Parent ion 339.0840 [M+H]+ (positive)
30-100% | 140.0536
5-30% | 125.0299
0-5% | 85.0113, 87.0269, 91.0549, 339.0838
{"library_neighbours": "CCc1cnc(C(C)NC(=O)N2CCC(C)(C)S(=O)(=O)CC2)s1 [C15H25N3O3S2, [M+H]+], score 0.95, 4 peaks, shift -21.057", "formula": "C15H18N2O3S2", "precursor_ion": "C15H19N2O3S2+", "fragments": "140.0536 C7H10NS+; 125.0299 C6H7NS+", "smiles": "CCc1csc(C(C)NS(=O)(=O)c2cccc3c2OCC3)n1", "instrument": "Bruker timsTOF Pro 2", "collision_energy": "20/40/60 eV combined", "ccs": "175.2"}
